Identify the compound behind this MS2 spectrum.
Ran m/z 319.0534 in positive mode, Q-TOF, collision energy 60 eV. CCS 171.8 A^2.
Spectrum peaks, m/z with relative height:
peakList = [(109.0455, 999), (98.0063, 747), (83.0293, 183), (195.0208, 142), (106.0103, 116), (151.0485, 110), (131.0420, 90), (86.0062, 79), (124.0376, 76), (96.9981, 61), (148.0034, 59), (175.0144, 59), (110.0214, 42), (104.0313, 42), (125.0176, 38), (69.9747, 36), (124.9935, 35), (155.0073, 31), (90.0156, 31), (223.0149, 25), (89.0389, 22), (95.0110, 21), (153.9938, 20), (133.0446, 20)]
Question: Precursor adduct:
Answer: [M+H]+
Question: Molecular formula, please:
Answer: C13H10F4N2OS
Question: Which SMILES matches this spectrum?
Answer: O=C(NCC(F)(F)F)c1cnc(Cc2ccc(F)cc2)s1
